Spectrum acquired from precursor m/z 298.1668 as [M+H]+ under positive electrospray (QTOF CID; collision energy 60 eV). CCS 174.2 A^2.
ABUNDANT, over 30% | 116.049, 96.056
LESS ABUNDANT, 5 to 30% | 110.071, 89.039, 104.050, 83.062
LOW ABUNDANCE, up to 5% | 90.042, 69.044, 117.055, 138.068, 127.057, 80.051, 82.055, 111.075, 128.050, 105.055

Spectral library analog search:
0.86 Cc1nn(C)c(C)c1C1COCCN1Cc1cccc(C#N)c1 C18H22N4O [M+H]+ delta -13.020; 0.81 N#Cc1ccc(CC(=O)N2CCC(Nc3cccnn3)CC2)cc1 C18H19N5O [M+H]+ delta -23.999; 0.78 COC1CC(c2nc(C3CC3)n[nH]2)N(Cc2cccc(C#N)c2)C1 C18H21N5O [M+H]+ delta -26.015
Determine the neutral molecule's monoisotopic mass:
297.1590
What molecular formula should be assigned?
C16H19N5O
What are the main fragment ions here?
110.071 C5H8N3+, 104.050 C7H6N+, 96.056 C4H6N3+
Detected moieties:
amide; nitrile; benzene ring
SMILES:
Cn1ncc(CCC(=O)NC(C)(C)c2cccc(C#N)c2)n1
Common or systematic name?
N-[2-(3-cyanophenyl)propan-2-yl]-3-(2-methyl-2H-1,2,3-triazol-4-yl)propanamide
